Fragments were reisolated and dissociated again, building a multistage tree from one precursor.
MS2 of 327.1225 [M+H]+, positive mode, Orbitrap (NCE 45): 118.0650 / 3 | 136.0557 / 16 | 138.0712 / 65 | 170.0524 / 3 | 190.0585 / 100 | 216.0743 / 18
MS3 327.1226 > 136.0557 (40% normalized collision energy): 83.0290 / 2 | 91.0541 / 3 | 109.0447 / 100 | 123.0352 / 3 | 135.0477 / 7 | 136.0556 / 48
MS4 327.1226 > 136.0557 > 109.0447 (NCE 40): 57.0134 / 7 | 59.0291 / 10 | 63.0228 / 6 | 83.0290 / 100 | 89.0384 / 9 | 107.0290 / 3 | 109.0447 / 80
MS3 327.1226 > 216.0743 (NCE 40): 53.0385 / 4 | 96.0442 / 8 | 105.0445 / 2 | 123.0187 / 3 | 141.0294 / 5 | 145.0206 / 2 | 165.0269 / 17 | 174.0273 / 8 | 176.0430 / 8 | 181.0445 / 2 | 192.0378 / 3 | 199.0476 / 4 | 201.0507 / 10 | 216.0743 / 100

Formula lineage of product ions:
C15H15F4N4+ -(C7H8F3N3)-> C8H7FN+ -(CHN)-> C7H6F+
C15H15F4N4+ -(C6H6FN)-> C9H9F3N3+
Formula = C15H14F4N4
Name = 2-[4-(4-fluorophenyl)piperazin-1-yl]-4-(trifluoromethyl)pyrimidine
Smiles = Fc1ccc(N2CCN(c3nccc(C(F)(F)F)n3)CC2)cc1
